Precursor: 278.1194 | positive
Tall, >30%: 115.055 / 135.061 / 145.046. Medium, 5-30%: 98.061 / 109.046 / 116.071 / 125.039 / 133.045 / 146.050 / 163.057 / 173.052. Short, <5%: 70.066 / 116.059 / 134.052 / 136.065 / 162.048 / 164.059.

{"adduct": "[M+H]+", "neutral_mass": "277.1114", "candidate_formulas": "C8H16FN7OS (+0.1 ppm), C15H16FNO3 (+2.5 ppm), C13H18F3NS (+3.3 ppm), C10H16F5NO2 (+7.2 ppm), C13H16ClN5 (+9.7 ppm); 22 CHNOPSFCl formulas within 10 ppm", "formula": "C15H16FNO3", "precursor_ion": "C15H17FNO3+", "groups": "carboxylic acid, amide, benzene ring, pyrrolidine, aryl fluoride", "smiles": "O=C(O)C1CCN(C(=O)C2CC2c2cccc(F)c2)C1", "name": "1-[2-(3-fluorophenyl)cyclopropanecarbonyl]pyrrolidine-3-carboxylic acid", "instrument": "Bruker timsTOF Pro 2", "collision_energy": "40 eV", "ccs": "164.8"}
